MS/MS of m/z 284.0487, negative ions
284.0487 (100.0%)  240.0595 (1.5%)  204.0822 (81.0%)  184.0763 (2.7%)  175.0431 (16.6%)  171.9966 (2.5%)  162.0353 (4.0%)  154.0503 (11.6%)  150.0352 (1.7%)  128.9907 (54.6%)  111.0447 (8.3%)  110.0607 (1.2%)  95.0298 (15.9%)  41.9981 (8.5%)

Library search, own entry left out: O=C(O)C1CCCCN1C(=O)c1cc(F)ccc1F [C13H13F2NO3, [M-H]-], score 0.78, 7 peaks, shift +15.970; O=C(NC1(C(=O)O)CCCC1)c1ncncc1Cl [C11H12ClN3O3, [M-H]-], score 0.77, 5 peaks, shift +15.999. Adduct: [M-H]-. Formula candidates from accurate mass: C9H11F4N3OS (+0.3 ppm), C11H15ClF3NS (-2.1 ppm), C13H13ClFNO3 (-2.9 ppm), C14H8FN3O3 (+3.5 ppm), C8H10F3N3O5 (-4.5 ppm); 19 CHNOPSFCl formulas within 5 ppm. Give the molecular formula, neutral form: C13H13ClFNO3. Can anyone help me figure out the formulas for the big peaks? 204.0822 C12H11FNO-, 154.0503 C7H8NO3-, 128.9907 C6H3ClF-, 111.0447 C6H7O2-, 95.0298 C6H4F-, 41.9981 CNO-. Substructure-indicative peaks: 41.9981 = cyanate. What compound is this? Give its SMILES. O=C(NC1(C(=O)O)CCCC1)c1cccc(F)c1Cl. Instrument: Orbitrap ID-X. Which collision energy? NCE 30.
